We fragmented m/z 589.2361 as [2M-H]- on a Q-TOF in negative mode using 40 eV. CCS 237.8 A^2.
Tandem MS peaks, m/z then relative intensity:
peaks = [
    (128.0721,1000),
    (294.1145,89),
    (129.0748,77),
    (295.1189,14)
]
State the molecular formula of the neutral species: C15H18FNO4
Double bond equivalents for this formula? 7
Resolved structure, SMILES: O=C(NCC(C(=O)O)c1ccc(F)cc1)C1CCOCC1
